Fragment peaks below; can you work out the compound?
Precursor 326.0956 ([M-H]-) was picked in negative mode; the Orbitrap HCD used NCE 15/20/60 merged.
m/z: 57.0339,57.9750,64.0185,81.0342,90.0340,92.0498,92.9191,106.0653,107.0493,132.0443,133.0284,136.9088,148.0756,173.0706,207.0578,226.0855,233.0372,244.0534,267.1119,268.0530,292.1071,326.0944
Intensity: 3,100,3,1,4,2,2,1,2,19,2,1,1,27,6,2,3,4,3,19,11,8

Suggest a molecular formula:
C17H17N3O2S
Which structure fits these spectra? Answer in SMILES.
CC1=C(C(=O)Nc2ccccc2)C(c2ccc(C)o2)NC(=S)N1
